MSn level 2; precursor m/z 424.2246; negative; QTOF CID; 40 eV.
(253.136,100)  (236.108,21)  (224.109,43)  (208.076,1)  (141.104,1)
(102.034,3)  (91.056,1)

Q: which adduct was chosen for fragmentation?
[M+HCOO]-
Neutral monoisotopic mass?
379.2260
Formula:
C23H29N3O2
Label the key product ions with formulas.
253.136 C16H17N2O-; 236.108 C16H14NO-; 224.109 C15H14NO-
Does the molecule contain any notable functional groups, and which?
amide, urea, benzene ring
Structural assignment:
O=C(CCNC(=O)NC1CCCCC1)NC(c1ccccc1)c1ccccc1
Which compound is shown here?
3-[(cyclohexylcarbamoyl)amino]-N-(diphenylmethyl)propanamide
